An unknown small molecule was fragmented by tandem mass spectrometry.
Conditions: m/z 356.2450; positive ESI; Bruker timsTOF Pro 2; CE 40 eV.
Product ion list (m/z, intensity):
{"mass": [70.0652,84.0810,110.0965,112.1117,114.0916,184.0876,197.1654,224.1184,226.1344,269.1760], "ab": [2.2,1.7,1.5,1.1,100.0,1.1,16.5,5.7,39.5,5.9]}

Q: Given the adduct [M+H]+, what is the neutral mass? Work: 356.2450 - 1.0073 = 355.2377 Da.
Mass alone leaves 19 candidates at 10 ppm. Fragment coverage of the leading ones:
C20H29N5O +1.4 ppm, 100%
C18H34N3O2P -3.2 ppm, 74%
C12H33N7O3S +3.3 ppm, 89%
C15H29F4N5 +5.1 ppm, 74%
Most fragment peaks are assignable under C20H29N5O, so it is kept (+1.4 ppm, RDBE 9).
Here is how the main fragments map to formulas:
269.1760 C16H21N4+, loss of morpholine (C4H9NO)
226.1344 C14H16N3+, loss of C6H14N2O
224.1184 C14H14N3+, loss of C6H16N2O
197.1654 C11H21N2O+, loss of C9H9N3
114.0916 C6H12NO+, loss of C14H18N4
Product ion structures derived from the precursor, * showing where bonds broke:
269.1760 *CCN1CCCC(Nc2ncnc3ccc(C)cc23)C1
226.1344 *CCCC(C*)Nc1ncnc2ccc(C)cc12
224.1184 *CCCC(C*)Nc1ncnc2ccc(C)cc12
197.1654 *C1CCCN(CCN2CCOCC2)C1
Everything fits 6-methyl-N-{1-[2-(morpholin-4-yl)ethyl]piperidin-3-yl}quinazolin-4-amine, C20H29N5O, SMILES Cc1ccc2ncnc(NC3CCCN(CCN4CCOCC4)C3)c2c1.
